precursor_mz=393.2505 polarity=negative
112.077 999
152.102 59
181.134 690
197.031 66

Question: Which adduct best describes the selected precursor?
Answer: [M+HCOO]-
Question: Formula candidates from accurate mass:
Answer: C19H32N4O2 (-0.7 ppm), C19H40OS2 (+0.7 ppm), C14H33ClN8 (+1.8 ppm), C12H32N10S (-2.6 ppm), C18H37ClN2O2 (-5.9 ppm); 12 CHNOPSFCl formulas within 10 ppm
Question: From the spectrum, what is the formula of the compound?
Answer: C19H32N4O2
Question: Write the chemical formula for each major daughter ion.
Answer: 181.134 C10H17N2O-, 112.077 C6H10NO-
Question: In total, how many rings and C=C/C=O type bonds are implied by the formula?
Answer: 6
Question: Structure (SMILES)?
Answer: N(CC1CCN(C2CC2)C1)C(=O)N1CCCC(C(=O)NCC2CC2)C1
Question: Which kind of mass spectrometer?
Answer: Bruker timsTOF Pro 2
Question: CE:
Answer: 60 eV
Question: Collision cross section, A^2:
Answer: 201.2
